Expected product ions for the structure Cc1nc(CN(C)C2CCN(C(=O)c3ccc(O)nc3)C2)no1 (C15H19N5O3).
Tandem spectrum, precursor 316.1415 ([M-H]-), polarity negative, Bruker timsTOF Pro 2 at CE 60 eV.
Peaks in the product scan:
**BIG PEAKS (30-100%)** 83.0256 [C3H3N2O-],93.0218,189.0667 [C10H9N2O2-]
**MID-SIZE PEAKS (5-30%)** 94.0307 [C5H4NO-],119.0241 [C6H3N2O-],121.0169,149.0355 [C7H5N2O2-]
**SMALL PEAKS (0-5%)** 161.0358 [C8H5N2O2-]
